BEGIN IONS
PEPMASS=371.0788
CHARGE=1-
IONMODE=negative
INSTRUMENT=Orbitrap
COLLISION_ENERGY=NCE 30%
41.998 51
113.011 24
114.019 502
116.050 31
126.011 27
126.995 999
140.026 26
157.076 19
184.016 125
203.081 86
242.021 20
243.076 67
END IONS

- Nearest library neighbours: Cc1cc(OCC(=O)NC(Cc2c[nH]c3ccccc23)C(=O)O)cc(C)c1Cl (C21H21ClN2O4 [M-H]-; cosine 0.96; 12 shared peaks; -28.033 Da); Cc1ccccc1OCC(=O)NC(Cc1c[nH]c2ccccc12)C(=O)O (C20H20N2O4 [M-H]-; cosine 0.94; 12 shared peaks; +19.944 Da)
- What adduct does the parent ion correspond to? [M-H]-
- Candidate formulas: C16H17FO9 (+1.1 ppm), C13H22Cl2N2O6 (+1.6 ppm), C8H18ClF4N6O2P (+1.9 ppm), C11H18ClFN4O7 (+3.4 ppm), C19H17ClN2O4 (-4.3 ppm); 80 CHNOPSFCl formulas within 5 ppm
- Molecular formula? C19H17ClN2O4
- Best-matching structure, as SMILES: O=C(COc1ccc(Cl)cc1)NC(Cc1c[nH]c2ccccc12)C(=O)O
